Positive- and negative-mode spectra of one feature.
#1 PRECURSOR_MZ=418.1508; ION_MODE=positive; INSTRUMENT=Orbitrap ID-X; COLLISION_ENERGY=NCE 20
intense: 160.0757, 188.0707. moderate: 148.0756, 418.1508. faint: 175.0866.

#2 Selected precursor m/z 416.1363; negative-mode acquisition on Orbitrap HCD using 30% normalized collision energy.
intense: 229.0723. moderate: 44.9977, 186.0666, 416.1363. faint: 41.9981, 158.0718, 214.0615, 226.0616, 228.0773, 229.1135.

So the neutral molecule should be 417.1435 from 418.1508 as [M+H]+; 417.1436 from 416.1363 as [M-H]-.
{"formula": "C22H19N5O4", "fragments": "from the [M+H]+ precursor, 160.0757 C10H10NO+; 148.0756 C9H10NO+", "smiles": "CC1(c2cccc(-c3noc(CN4CCc5ccccc5C4=O)n3)c2)NC(=O)NC1=O"}
